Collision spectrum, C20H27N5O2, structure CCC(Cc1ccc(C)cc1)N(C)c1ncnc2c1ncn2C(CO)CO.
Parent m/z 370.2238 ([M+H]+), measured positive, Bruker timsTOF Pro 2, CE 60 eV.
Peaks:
over 30%:
105.0702 [C8H9+] 150.0777 [C6H8N5+]
5 to 30%:
77.0392 [C6H5+] 94.0405 103.0547 [C8H7+] 123.0669 133.0512 [C6H5N4+]
up to 5%:
79.0545 [C6H7+] 108.0432 135.0543 148.0622 [C6H6N5+] 176.0933 [C8H10N5+] 224.1143 [C9H14N5O2+]
CCS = 185.9
